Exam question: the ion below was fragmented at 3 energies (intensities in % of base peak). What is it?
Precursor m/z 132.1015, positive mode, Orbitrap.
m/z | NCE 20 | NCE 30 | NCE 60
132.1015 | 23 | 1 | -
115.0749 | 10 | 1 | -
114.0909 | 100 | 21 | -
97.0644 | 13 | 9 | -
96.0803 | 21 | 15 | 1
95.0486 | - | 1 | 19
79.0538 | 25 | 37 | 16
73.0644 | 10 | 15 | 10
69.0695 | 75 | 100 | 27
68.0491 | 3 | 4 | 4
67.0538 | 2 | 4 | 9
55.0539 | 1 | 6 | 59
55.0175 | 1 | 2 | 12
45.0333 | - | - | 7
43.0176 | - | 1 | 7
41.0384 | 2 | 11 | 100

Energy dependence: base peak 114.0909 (C6H12NO+) at low CE -> 41.0384 (C3H5+) at high CE.
Adduct	[M+H]+
Fragments	114.0909 C6H12NO+, 97.0644 C6H9O+, 96.0803 C6H10N+, 79.0538 C6H7+, 73.0644 C4H9O+, 69.0695 C5H9+, 55.0539 C4H7+, 55.0175 C3H3O+
Formula	C6H13NO2
Class	Lipids and lipid-like molecules > Fatty Acyls > Fatty acids and conjugates
Smiles	NCCCCCC(=O)O
Name	6-aminohexanoic acid
